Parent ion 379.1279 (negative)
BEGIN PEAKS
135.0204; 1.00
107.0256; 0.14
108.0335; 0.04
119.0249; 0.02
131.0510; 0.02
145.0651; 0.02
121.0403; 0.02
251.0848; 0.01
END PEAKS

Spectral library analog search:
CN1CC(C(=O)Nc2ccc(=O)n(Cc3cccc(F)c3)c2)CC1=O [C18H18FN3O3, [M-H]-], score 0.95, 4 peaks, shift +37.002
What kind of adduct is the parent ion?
[M-H]-
Neutral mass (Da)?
380.1348
Molecular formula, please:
C19H19F3N2O3
PRECURSOR_FORMULA:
C19H18F3N2O3-
SMILES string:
Cc1ccc(C2(C(=O)Nc3ccc(OCC(F)(F)F)nc3)CC2)cc1OC
MS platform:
Bruker timsTOF Pro 2
Which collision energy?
60 eV
Collision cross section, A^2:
197.3
